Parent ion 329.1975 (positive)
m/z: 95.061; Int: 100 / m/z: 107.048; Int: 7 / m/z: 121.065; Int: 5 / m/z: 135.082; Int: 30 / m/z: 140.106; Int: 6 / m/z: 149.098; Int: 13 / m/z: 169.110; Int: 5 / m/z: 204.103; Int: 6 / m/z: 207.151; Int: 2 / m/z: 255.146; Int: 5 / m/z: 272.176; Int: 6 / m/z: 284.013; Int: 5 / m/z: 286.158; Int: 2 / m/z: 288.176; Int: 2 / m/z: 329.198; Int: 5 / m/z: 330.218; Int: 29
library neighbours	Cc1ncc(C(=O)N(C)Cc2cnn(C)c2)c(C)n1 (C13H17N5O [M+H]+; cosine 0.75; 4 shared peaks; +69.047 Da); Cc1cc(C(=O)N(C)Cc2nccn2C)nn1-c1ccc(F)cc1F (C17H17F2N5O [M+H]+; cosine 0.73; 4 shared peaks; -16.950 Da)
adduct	[M+H]+
formula	C18H24N4O2
smiles	CCOc1ccc(C2CC2NC(=O)N(C)Cc2cnn(C)c2)cc1
instrument	Bruker timsTOF Pro 2
collision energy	20 eV
ccs	262.2
